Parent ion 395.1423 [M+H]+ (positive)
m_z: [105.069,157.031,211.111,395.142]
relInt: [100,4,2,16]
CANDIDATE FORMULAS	C22H22N2O3S (-0.2 ppm), C12H20F2N8O3S (+0.8 ppm), C14H30Cl2FN2O3P (-1.2 ppm); 74 CHNOPSFCl formulas within 5 ppm
FORMULA	C22H22N2O3S
SMILES	N(N=Cc1cccc(OCc2ccc(C)cc2)c1)S(=O)(=O)c1ccc(C)cc1
INSTRUMENT	Orbitrap ID-X
COLLISION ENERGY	NCE 20%
